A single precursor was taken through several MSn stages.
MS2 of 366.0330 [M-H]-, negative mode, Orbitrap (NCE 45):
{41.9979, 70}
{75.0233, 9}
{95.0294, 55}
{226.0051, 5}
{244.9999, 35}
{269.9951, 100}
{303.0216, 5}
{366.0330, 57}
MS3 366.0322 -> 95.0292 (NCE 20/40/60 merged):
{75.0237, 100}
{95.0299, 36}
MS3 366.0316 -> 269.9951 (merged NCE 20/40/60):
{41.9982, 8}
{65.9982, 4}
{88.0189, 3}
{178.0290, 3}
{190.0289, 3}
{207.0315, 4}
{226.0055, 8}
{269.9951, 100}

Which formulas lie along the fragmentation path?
C20H10ClFNO3- -(C6H5F)-> C14H5ClNO3-
Formula	C20H11ClFNO3
Smiles	O=C(Nc1ccc2c(=O)c3cccc(Cl)c3oc2c1)c1cccc(F)c1
